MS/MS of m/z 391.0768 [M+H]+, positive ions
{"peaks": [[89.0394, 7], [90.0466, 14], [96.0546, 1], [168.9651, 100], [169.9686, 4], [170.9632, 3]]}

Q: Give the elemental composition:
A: C17H19BrN4O2
Q: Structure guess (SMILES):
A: O=C(O)c1ccc(NC2CCN(Cc3ccc(Br)cc3)CC2)nn1
Q: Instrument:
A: Bruker timsTOF Pro 2
Q: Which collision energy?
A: 60 eV
Q: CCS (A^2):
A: 183.3
